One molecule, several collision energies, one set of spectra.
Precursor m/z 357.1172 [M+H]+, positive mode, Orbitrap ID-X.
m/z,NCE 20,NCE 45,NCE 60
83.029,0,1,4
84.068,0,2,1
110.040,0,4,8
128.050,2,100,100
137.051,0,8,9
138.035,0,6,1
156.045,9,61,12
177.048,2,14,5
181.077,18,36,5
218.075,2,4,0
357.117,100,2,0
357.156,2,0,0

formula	C18H17FN4OS
smiles	Cc1cc(F)cnc1C(=O)N1CCN(c2nsc3ccccc23)CC1
